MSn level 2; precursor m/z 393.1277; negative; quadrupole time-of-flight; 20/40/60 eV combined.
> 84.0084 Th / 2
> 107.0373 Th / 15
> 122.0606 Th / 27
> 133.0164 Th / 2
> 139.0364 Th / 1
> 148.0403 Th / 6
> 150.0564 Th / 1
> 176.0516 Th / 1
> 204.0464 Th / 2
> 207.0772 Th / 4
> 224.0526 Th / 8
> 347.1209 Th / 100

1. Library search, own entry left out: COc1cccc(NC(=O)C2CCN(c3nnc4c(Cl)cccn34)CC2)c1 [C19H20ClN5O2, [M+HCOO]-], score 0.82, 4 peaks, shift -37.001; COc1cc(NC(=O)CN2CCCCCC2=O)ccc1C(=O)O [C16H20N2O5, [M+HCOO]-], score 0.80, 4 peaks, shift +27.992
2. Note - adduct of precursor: [M+HCOO]-
3. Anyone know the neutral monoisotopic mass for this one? 348.1285
4. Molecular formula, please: C18H18F2N2O3
5. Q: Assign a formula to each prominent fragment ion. 347.1209 C18H17F2N2O3-; 224.0526 C11H8F2NO2-; 148.0403 C8H6NO2-; 122.0606 C7H8NO-; 107.0373 C6H5NO-
6. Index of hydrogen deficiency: 10
7. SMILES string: COc1ccc(CC(=O)N2CC(O)CC2c2ccc(F)c(F)c2)nc1
